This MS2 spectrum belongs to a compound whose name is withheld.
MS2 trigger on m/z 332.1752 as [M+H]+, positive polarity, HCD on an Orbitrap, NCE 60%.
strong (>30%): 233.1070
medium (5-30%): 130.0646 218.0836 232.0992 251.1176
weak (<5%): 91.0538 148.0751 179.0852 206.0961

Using [M+H]+, the arithmetic 332.1752 - 1.0073 gives 331.1679 Da for M.
16 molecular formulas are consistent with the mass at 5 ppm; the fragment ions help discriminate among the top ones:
C11H19F2N9O -0.4 ppm, 88%
C13H22F5N3O -1.1 ppm, 89%
C21H21N3O -1.6 ppm, 99%
C14H18FN9 +3.0 ppm, 92%
C10H26FN5O4S -3.1 ppm, 74%
Preferred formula C21H21N3O -- -1.6 ppm, RDBE 13, strongest fragment support.
The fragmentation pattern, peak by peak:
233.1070 C16H13N2+, loss of C5H9NO
232.0992 C16H12N2+, loss of C5H10NO
218.0836 C15H10N2+, loss of C6H12NO
Give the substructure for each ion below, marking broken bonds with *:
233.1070 *c1cc(Nc2ccccc2)c2cc(C)ccc2n1
232.0992 *c1cc(Nc2ccccc2)c2cc(C)ccc2n1
218.0836 *c1ccc2nc(*)cc(Nc3ccccc3)c2c1
Final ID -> Cc1ccc2nc(C(=O)N3CCCC3)cc(Nc3ccccc3)c2c1 | C21H21N3O
